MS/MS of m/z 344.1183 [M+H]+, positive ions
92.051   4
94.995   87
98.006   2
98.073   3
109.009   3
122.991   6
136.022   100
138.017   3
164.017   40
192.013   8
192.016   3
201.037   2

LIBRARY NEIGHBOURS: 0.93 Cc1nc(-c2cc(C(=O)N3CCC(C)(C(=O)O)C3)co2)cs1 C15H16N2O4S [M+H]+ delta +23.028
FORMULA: C16H17N5O2S
FRAGMENTS: 192.013 C9H6NO2S+, 164.017 C8H6NOS+, 136.022 C7H6NS+
RDBE: 11
SMILES: CCc1nnc2n1CCN(C(=O)c1coc(-c3csc(C)n3)c1)C2
INSTRUMENT: Bruker timsTOF Pro 2
COLLISION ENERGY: 60 eV
CCS: 187.6
